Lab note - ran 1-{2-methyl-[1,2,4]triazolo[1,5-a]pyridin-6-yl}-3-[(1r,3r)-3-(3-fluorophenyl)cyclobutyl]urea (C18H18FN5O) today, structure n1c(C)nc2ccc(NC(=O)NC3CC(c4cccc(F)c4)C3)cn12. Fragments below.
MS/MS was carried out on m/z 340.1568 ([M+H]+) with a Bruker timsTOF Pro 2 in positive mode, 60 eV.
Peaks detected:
> 30 % at m/z 175.0623 [C8H7N4O+].
5–30 % at m/z 119.0249 106.0408 134.0357 107.0249 108.0564 149.0830 81.0450 [C4H5N2+] 91.0298.
≤ 5 % at m/z 79.0294 [C4H3N2+] 132.0565 148.0516.
